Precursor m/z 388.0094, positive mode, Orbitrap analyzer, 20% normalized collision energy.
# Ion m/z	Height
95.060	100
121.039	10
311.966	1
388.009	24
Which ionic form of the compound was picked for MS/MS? [M+H]+
Deduce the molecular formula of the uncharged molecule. C17H11BrFN3O2
Top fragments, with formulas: 121.039 C6H5N2O+, 95.060 C5H7N2+
Which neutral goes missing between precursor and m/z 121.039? C11H7BrFNO
Molecular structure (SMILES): O=C(Nc1cccnc1)c1cc(C(=O)c2c(F)cccc2Br)c[nH]1
Common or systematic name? ERK5-IN-2
